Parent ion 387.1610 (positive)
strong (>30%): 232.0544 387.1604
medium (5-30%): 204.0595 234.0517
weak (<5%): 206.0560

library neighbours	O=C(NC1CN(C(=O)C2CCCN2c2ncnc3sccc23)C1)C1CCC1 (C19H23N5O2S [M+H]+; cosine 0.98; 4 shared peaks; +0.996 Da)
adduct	[M+H]+
candidate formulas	C18H22N6O2S (+3.2 ppm), C19H23N4O3P (+7.6 ppm), C18H19FN6O3 (+9.0 ppm); 113 CHNOPSFCl formulas within 10 ppm
formula	C18H22N6O2S
fragments	232.0544 C11H10N3OS+; 204.0595 C10H10N3S+
smiles	CC(C)c1noc(CCNC(=O)C2CCCN2c2ncnc3sccc23)n1
instrument	Bruker timsTOF Pro 2
collision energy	20 eV
ccs	187.3
